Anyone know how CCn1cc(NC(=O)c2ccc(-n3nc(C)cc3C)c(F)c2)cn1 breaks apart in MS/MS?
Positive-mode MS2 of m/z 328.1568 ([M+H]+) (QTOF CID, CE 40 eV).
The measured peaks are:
| m/z | rel. int. |
|---|---|
| 148.0564 | 8 |
| 176.0521 | 7 |
| 189.0828 | 25 |
| 190.0901 | 16 |
| 191.0975 | 6 |
| 217.0783 | 100 |
| 300.1265 | 15 |
| 328.1586 | 16 |
CCS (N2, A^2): 187.9
